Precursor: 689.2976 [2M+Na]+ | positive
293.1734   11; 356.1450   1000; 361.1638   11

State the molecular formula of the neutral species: C19H21F2NO2. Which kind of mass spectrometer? Bruker timsTOF Pro 2. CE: 60 eV. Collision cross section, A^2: 260.1.
